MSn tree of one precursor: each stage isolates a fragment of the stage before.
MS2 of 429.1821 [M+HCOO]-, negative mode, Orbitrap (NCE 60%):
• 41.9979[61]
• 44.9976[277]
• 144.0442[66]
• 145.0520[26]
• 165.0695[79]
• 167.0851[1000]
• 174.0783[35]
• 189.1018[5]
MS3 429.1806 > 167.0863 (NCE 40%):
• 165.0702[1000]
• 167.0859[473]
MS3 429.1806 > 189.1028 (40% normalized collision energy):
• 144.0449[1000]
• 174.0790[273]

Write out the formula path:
C26H25N2O4- -(C13H14N2O4)-> C13H11-
C26H25N2O4- -(C15H12O3)-> C11H13N2O-
Q: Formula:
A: C25H24N2O2
Q: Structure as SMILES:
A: COc1ccc2[nH]cc(CCNC(=O)C(c3ccccc3)c3ccccc3)c2c1
Q: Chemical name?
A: N-[2-(5-methoxy-1H-indol-3-yl)ethyl]-2,2-diphenylacetamide
